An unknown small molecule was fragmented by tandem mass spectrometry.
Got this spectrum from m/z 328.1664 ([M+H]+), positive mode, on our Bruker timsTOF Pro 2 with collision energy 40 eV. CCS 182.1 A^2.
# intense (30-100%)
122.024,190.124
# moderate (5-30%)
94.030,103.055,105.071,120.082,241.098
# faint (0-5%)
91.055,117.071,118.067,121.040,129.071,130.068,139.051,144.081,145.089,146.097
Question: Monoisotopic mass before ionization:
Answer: 327.1583
Question: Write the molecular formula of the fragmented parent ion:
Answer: C18H22N3O3+
Question: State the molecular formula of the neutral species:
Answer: C18H21N3O3
Question: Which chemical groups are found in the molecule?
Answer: amide, phenol, tertiary amine, benzene ring, pyridine, morpholine
Question: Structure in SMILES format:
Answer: O=C(NC(CN1CCOCC1)c1ccccc1)c1ccc(O)nc1
